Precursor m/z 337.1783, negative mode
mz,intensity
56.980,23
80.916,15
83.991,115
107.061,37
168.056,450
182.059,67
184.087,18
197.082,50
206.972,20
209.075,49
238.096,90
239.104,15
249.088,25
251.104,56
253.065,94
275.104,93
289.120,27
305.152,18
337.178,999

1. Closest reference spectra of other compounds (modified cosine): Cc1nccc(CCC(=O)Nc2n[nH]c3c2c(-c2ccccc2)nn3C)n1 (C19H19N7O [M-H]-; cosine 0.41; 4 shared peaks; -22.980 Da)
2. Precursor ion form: [M-H]-
3. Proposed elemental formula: C18H22N6O
4. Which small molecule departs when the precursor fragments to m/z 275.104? C3H10O
5. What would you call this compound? 4-methoxy-1-[4-methyl-5-(3-phenyl-1H-pyrazol-5-yl)-4H-1,2,4-triazol-3-yl]piperidine
6. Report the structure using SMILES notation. C1CN(c2nnc(-c3cc(-c4ccccc4)n[nH]3)n2C)CCC1OC
7. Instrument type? Orbitrap ID-X
8. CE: NCE 20/60 merged
